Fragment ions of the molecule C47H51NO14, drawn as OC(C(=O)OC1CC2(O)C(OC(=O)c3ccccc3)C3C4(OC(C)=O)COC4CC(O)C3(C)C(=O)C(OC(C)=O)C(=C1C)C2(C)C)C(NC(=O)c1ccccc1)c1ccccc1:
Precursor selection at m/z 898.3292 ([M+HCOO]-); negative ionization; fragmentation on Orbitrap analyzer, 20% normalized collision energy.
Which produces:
121.029	999	C7H5O2-
525.211	533	C29H33O9-
319.154	129	C18H23O5-
373.164	86
361.164	44
403.174	38
